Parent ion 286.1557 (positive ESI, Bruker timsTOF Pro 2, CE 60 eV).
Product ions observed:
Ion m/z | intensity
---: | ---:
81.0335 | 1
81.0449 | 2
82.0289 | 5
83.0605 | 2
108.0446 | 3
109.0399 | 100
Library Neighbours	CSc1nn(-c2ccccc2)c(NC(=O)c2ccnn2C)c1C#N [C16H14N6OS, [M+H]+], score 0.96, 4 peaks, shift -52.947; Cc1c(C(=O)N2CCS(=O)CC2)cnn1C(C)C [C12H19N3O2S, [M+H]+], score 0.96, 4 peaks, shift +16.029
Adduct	[M+H]+
Formula	C16H19N3O2
Fragments	109.0399 C5H5N2O+
Smiles	Cn1cc(C(=O)Nc2ccc(OC3CCCC3)cc2)cn1
